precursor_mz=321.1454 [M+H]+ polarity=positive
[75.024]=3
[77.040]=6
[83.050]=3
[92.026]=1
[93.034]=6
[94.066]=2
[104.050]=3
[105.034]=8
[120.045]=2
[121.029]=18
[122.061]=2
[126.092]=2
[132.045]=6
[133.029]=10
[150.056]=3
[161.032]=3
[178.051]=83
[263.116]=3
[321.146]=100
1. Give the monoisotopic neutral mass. 320.1372
2. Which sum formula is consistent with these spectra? C16H20N2O5
3. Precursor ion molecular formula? C16H21N2O5+
4. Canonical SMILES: NC(=O)COc1cccc(C(=O)N2CCOCC23CCOC3)c1
5. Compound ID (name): 2-(3-{2,9-dioxa-6-azaspiro[4.5]decane-6-carbonyl}phenoxy)acetamide
6. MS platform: Bruker timsTOF Pro 2
7. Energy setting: stepped 20/40/60 eV
8. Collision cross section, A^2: 169.8
